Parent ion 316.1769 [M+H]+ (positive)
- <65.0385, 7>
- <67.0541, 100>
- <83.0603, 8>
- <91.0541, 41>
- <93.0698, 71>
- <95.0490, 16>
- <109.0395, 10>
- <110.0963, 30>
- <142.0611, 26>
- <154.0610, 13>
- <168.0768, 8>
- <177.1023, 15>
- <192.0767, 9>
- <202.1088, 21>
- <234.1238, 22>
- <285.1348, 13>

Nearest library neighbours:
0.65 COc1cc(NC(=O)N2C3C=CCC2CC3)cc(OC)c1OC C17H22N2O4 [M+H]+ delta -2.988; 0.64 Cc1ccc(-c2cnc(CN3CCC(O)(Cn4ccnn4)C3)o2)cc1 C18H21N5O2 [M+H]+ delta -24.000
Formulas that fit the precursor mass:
C16H21N5O2 (+0.3 ppm), C16H29NOS2 (+1.8 ppm), C13H22FN5O3 (-3.3 ppm); 12 CHNOPSFCl formulas within 5 ppm
Q: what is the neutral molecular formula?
C16H21N5O2
Output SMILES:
Cc1cnn(C2CC3CCC(C2)N3c2cc(=O)n(C)c(=O)[nH]2)c1
Which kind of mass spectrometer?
Orbitrap ID-X
Collision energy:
NCE 60
